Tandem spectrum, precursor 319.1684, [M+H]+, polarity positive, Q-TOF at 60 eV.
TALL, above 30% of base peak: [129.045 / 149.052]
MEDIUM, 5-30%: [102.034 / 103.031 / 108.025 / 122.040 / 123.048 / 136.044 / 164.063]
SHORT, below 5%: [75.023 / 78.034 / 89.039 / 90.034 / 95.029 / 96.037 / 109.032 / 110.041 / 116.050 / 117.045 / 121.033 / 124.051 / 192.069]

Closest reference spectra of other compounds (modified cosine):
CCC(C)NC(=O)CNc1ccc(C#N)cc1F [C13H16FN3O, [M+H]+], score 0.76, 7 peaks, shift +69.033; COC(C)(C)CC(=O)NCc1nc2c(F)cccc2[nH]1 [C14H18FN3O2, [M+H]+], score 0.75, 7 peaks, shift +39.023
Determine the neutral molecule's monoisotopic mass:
318.1604
Possible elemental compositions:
C14H26N2O4S (-0.6 ppm), C15H19FN6O (+2.2 ppm), C12H25F3N2O2S (+7.0 ppm); 34 CHNOPSFCl formulas within 10 ppm
Which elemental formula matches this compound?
C15H19FN6O
Identify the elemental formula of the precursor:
C15H20FN6O+
Can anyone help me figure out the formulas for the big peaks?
149.052 C8H6FN2+; 136.044 C7H5FN2+; 122.040 C7H5FN+; 108.025 C6H3FN+; 102.034 C7H4N+
Resolved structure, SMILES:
CC(C)n1nnnc1-c1ccc(NCC(=O)NC2CC2)cc1F
